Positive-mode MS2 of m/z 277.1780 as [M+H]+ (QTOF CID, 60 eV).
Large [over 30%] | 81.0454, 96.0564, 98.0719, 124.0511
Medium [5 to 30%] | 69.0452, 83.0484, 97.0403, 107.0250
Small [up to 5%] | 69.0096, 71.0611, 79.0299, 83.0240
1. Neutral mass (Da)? 276.1699
2. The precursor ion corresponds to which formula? C13H21N6O+
3. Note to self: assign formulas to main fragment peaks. 124.0511 C5H6N3O+; 107.0250 C5H3N2O+; 98.0719 C4H8N3+; 96.0564 C4H6N3+; 81.0454 C4H5N2+; 79.0299 C4H3N2+; 69.0452 C3H5N2+
4. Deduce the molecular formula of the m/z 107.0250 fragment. C5H3N2O+
5. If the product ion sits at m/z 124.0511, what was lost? C8H15N3
6. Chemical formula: C13H20N6O
7. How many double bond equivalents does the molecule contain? 7
8. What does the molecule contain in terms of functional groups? urea, pyrazole
9. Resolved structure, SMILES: CCC(C)n1ncc(NC(=O)Nc2cc(C)n[nH]2)c1C
